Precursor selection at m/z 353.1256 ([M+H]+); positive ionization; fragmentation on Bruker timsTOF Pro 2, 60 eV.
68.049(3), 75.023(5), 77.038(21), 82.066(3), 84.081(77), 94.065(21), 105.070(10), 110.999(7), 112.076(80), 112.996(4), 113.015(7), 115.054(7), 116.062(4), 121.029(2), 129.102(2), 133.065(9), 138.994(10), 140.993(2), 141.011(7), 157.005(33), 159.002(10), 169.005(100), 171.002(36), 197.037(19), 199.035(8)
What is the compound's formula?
C17H21ClN2O4
Motif-indicating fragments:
84.081 = tetrahydropyridinium (piperidine type), 77.038 = phenyl
Index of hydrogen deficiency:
8
What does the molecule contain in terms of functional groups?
amide; benzene ring; piperidine; aryl chloride
Structure, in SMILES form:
NC(=O)C1CCN(C(=O)Cc2cc(Cl)c3c(c2)OCCCO3)CC1
